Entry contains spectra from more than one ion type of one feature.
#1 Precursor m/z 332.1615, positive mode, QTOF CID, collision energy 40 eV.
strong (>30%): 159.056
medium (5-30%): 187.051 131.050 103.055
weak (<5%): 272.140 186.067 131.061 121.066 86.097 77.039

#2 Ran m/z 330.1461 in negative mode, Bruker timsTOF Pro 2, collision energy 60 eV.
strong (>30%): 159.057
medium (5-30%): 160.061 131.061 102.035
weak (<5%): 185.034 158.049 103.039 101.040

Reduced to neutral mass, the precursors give 331.1542 from 332.1615 as [M+H]+; 331.1534 from 330.1461 as [M-H]-.
Q: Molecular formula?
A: C17H21N3O4
Q: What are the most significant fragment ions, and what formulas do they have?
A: from the [M-H]- precursor, 159.057 C9H7N2O-, 131.061 C8H7N2-, 102.035 C7H4N-
Q: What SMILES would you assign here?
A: COC(=O)C(CC(C)C)NC(=O)Cc1n[nH]c(=O)c2ccccc12
Q: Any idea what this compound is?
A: methyl 4-methyl-2-[2-(4-oxo-3,4-dihydrophthalazin-1-yl)acetamido]pentanoate
